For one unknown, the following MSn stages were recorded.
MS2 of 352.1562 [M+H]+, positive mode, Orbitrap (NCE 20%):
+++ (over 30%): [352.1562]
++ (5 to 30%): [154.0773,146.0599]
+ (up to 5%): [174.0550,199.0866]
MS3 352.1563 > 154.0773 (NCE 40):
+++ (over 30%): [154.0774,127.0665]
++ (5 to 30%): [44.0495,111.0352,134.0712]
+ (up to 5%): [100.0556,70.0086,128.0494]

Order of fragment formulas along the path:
C19H19FN5O+ -(C12H10N2O)-> C7H9FN3+
FORMULA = C19H18FN5O
SMILES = Cc1ncnc(N2CCN(C(=O)c3nccc4ccccc34)CC2)c1F
